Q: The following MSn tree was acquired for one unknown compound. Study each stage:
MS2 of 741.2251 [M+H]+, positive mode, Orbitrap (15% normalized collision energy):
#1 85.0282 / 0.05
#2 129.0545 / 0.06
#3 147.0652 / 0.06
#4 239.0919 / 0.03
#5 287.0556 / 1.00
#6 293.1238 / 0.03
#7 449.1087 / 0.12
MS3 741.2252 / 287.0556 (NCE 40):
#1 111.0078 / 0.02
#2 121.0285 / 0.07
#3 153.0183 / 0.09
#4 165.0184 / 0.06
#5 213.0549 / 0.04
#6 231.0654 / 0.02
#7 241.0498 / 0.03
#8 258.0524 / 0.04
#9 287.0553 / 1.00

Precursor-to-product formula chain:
C33H41O19+, minus C18H30O13 gives C15H11O6+
Q: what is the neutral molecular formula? C33H40O19. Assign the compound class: Flavonoid glycosides. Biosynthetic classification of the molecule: Shikimates and Phenylpropanoids / Flavonoids / Flavonols. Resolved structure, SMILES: CC1OC(OCC2OC(Oc3c(-c4ccc(O)cc4)oc4cc(O)cc(O)c4c3=O)C(OC3OC(C)C(O)C(O)C3O)C(O)C2O)C(O)C(O)C1O. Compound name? Clitorin. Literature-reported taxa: Lysimachia nummularia, Lysimachia fortunei, Lysimachia christinae, Ginkgo biloba and 10 more.
